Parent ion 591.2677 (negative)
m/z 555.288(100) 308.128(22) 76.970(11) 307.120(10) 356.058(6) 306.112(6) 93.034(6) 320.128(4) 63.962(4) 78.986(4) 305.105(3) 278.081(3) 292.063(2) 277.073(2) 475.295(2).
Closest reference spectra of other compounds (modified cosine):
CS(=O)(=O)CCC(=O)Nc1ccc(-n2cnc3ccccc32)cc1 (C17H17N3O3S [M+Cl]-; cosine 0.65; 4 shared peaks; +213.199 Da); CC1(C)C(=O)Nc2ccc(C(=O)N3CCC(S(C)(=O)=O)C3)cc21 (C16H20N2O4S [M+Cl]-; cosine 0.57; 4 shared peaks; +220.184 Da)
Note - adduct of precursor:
[M+Cl]-
Which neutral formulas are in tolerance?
C25H47Cl2F5N2O (-0.5 ppm), C31H44N2O5S (+2.2 ppm), C21H43ClF2N10OS (-2.8 ppm), C19H44F4N8O2S2 (+3.3 ppm), C24H44F3N4O5P (-3.3 ppm); 137 CHNOPSFCl formulas within 5 ppm
Deduce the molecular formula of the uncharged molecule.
C31H44N2O5S
Determine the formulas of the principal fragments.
555.288 C31H43N2O5S-; 356.058 C18H14NO5S-; 320.128 C20H18NO3-; 93.034 C6H5O-; 76.970 CHO2S-
Neutral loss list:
ClH (hydrogen chloride) to 555.288
What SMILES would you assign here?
CCCCc1oc2ccc(NS(C)(=O)=O)cc2c1C(=O)c1ccc(OCCCN(CCCC)CCCC)cc1
Name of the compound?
Dronedarone
Instrument:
Orbitrap ID-X
Which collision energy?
NCE 15/20/60 merged
